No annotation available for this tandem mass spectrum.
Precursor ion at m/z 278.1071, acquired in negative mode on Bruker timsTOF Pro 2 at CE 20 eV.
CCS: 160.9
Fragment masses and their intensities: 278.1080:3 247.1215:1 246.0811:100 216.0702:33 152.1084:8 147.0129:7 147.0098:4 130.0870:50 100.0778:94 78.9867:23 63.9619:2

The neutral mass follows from [M-H]- as 278.1071 + 1.0073 = 279.1144 Da.
With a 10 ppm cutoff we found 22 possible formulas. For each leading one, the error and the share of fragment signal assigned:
C11H21NO5S +1.2 ppm, 98%
C10H19FN3O3P -1.5 ppm, 98%
C11H19ClFN3O2 -2.2 ppm, 92%
C9H18FN5O2S -7.7 ppm, 98%
Tied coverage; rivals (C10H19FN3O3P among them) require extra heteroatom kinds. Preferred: C11H21NO5S, +1.2 ppm, RDBE 2.
Going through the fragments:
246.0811 C10H16NO4S-, loss of methanol (CH4O)
216.0702 C9H14NO3S-, loss of C2H6O2
152.1084 C9H14NO-, loss of C2H6O4S
147.0129 C5H7O3S-, loss of C6H13NO2
130.0870 C6H12NO2-, loss of C5H8O3S
100.0778 C5H10NO-, loss of C6H10O4S
78.9867 CH3O2S-, loss of C10H17NO3
Likely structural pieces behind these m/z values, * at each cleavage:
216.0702 *C1CS(=O)(=O)CC1NC(=O)C(*)(C)CC
147.0129 *C1CS(=O)(=O)CC1OC
130.0870 *NC(=O)C(C)(CC)CO
100.0778 *NC(=O)C(*)(C)CC
This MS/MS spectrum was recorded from CCC(C)(CO)C(=O)NC1CS(=O)(=O)CC1OC, which has the formula C11H21NO5S.
Be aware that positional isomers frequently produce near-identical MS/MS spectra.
